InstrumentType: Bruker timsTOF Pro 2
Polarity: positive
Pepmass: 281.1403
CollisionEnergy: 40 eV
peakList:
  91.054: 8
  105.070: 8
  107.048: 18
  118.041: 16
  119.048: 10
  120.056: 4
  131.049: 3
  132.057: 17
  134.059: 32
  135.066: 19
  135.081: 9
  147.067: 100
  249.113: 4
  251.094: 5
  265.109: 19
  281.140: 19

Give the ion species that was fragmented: [M+H]+
So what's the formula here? C16H16N4O
Precursor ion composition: C16H17N4O+
Main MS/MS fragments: 265.109 C15H13N4O+, 147.067 C7H7N4+, 135.066 C6H7N4+, 134.059 C8H8NO+, 132.057 C7H6N3+, 119.048 C8H7O+, 118.041 C6H4N3+, 107.048 C7H7O+
List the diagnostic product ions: 91.054 = benzyl/tropylium
Proposed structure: COc1cccc2c1CCN(c1ncnc3[nH]ccc13)C2
